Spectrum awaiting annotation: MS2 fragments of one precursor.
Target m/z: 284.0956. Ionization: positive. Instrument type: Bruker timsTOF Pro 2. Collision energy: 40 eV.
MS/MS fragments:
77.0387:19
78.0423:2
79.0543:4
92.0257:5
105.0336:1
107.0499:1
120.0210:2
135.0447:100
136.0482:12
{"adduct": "[M+H]+", "formula": "C13H17NO4S", "smiles": "c1cccc(OC)c1C(=O)NC(CCSC)C(=O)O"}
